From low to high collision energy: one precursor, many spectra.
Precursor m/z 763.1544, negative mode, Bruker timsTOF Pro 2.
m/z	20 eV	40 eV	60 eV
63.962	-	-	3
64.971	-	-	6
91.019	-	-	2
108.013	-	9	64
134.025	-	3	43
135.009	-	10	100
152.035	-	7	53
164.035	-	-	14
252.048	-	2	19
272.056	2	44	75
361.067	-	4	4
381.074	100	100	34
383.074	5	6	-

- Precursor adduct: [2M-H]-
- Assign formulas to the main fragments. 164.035 C6H8F2NS-, 152.035 C5H8F2NS-, 135.009 C7H3O3-, 108.013 C2H6NO2S-
- MolecularFormula: C14H17F3N2O5S
- Top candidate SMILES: CN(C)S(=O)(=O)C1CN(C(=O)c2c(O)cccc2O)CC1C(F)(F)F
